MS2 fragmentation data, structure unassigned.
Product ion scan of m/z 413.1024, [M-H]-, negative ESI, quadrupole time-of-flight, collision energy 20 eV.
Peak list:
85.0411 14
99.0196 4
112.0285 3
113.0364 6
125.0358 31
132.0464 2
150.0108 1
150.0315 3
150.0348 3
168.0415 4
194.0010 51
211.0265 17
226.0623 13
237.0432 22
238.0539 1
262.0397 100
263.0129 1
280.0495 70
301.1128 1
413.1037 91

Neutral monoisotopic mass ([M-H]-): 413.1024 + 1.0073 = 414.1097 Da
Accurate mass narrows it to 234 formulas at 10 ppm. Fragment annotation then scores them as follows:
C20H19ClN4O4 +0.5 ppm, 100%
C15H16F2N6O6 -0.6 ppm, 100%
C19H19N4O5P +0.9 ppm, 100%
Fragments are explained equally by C20H19ClN4O4 and C15H16F2N6O6; identified formula C20H19ClN4O4 (+0.5 ppm, RDBE 13).
Main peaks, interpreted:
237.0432 C11H10ClN2O2-, loss of C9H8N2O2
226.0623 C12H8N3O2-, loss of C8H10ClNO2
194.0010 C9H5ClNO2-, loss of C11H13N3O2
125.0358 C5H5N2O2-, loss of C15H13ClN2O2
99.0196 C3H3N2O2-, loss of C17H15ClN2O2
85.0411 C3H5N2O-, loss of C17H13ClN2O3
Cleavage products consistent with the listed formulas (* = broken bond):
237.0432 *C(C)NC(=O)CNC(=O)c1ccccc1Cl
226.0623 *CC(=O)NC(C)c1nc(-c2ccccc2*)no1
194.0010 *C(=O)CNC(=O)c1ccccc1Cl
125.0358 *C(=O)NCC(=O)NC(*)C
Taken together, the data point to COc1ccccc1-c1noc(C(C)NC(=O)CNC(=O)c2ccccc2Cl)n1 (C20H19ClN4O4).
Stereochemistry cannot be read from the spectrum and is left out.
